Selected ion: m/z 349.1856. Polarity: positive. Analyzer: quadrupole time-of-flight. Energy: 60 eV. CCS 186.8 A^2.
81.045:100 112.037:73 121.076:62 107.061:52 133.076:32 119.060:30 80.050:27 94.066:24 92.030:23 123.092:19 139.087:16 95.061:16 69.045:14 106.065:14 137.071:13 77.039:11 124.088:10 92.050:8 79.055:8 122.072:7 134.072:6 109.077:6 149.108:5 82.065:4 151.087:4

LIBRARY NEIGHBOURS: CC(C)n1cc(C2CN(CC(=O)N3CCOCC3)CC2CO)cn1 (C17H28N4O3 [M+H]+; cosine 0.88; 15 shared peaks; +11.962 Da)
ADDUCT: [M+H]+
FORMULA: C15H23F3N4O2
PRECURSOR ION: C15H24F3N4O2+
GROUPS: amide, alcohol, tertiary amine, pyrrolidine, pyrazole, trifluoromethyl
SMILES: CC(C)n1cc(C2CN(CC(=O)NCC(F)(F)F)CC2CO)cn1
